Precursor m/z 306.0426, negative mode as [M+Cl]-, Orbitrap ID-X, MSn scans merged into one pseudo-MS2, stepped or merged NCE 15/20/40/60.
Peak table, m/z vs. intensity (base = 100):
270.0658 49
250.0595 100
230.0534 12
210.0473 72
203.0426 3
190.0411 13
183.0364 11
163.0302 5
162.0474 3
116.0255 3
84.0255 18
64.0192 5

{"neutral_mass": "271.0733", "formula": "C12H9F4N3", "fragments": "270.0658 C12H8F4N3-, 250.0595 C12H7F3N3-, 230.0534 C12H6F2N3-, 210.0473 C12H5FN3-, 183.0364 C11H4FN2-, 163.0302 C11H3N2-, 162.0474 C8H5FN3-, 84.0255 C4H3FN-", "smiles": "Fc1ccc2ncnc(NC3CC3C(F)(F)F)c2c1"}
